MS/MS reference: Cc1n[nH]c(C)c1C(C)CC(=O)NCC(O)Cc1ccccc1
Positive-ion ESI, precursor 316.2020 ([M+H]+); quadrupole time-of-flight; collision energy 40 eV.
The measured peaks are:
Ion m/z	RelativeIntensity
91.0547	9
97.0764	2
117.0706	7
123.0925	100
165.1029	7
